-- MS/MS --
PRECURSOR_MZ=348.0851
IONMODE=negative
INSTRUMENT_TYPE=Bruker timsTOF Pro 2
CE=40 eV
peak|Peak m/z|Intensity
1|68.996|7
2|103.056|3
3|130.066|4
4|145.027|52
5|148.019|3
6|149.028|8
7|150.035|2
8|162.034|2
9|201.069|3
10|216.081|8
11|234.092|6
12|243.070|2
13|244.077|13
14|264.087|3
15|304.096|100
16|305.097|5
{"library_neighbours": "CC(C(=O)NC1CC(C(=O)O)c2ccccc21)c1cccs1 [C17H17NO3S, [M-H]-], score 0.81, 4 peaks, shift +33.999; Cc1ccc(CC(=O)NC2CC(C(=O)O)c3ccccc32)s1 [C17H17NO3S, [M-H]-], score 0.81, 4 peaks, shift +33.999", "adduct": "[M-H]-", "formula": "C18H14F3NO3", "fragments": "304.096 C17H13F3NO-; 244.077 C17H10NO-; 234.092 C16H12NO-; 216.081 C16H10N-; 149.028 C8H4FNO-; 145.027 C7H4F3-; 130.066 C9H8N-; 68.996 CF3-", "groups": "carboxylic acid; amide; benzene ring; trifluoromethyl", "smiles": "O=C(O)c1ccc2c(c1)CN(C(=O)c1ccccc1C(F)(F)F)CC2"}
